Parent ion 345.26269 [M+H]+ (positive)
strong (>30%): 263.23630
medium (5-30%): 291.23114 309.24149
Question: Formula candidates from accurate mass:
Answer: C20H37FOS (+1.4 ppm), C19H36O5 (-2.5 ppm), C23H36S (+4.8 ppm); 5 CHNOPSFCl formulas within 5 ppm
Question: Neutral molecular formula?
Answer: C19H36O5
Question: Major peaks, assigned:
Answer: 309.24149 C19H33O3+, 291.23114 C19H31O2+, 263.23630 C18H31O+
Question: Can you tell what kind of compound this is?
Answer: Lipids and lipid-like molecules > Fatty Acyls > Fatty acids and conjugates
Question: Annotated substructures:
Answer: carboxylic acid; alcohol
Question: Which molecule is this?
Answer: bempedoic acid
Question: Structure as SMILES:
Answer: CC(C)(CCCCCC(O)CCCCCC(C)(C)C(=O)O)C(=O)O
Question: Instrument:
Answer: Orbitrap ID-X
Question: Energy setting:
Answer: 20% (normalized)
